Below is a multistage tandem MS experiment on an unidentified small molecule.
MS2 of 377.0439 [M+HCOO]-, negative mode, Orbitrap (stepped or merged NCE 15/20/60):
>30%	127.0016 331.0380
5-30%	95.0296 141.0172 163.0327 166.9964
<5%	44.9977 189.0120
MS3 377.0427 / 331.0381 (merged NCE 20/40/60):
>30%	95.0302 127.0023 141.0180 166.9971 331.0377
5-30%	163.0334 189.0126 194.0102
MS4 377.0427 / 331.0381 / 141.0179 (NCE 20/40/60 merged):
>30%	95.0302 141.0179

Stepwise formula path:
C17H14FN2O3S2-, minus CH2O2 gives C16H12FN2OS2-, minus C9H6N2OS gives C7H6FS-
{"formula": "C16H13FN2OS2", "smiles": "C(Sc1ccc(F)cc1)C(=O)Nc1ccc2sc(C)nc2c1"}
